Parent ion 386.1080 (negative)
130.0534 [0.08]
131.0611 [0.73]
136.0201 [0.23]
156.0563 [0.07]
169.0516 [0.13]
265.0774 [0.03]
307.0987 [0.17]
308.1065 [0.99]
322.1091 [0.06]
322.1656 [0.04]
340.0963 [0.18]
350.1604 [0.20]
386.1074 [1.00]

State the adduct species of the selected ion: [M-H]-. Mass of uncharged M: 387.1165. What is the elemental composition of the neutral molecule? C18H18FN5O2S. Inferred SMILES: COc1cc(F)ccc1-c1ncnc(Nc2cccc(CS(C)(=N)=O)c2)n1. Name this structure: Atuveciclib. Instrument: Orbitrap ID-X, MSn scans merged into one pseudo-MS2. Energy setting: NCE 20/30/40/60 merged.
